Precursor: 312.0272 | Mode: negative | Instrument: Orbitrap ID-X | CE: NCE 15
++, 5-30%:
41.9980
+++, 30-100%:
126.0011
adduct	[M-H]-
candidate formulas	C9H10F3N3O4S (+0.2 ppm), C15H11N3OS2 (+0.4 ppm), C14H13ClFNO2S (+1.7 ppm), C6H11F4N3O5S (-3.4 ppm), C9H14Cl2FN5S (+4.4 ppm); 36 CHNOPSFCl formulas within 5 ppm
formula	C15H11N3OS2
precursor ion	C15H10N3OS2-
fragments	41.9980 CNO-
diagnostic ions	41.9980 = cyanate
smiles	O=C(NC(=S)Nc1cccc2ncccc12)c1cccs1
